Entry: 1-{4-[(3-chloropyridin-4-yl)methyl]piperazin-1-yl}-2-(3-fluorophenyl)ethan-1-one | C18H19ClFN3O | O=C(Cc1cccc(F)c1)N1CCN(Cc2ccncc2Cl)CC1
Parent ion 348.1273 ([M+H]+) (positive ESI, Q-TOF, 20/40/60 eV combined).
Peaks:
(85.0764 26)(C4H9N2+) (109.0453 100)(C7H6F+) (126.0111 20)(C6H5ClN+) (169.0533 17) (212.0955 66) (305.0853 15)(C16H15ClFN2O+) (348.1280 98)(C18H20ClFN3O+)
Ion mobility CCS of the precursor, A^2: 178.4
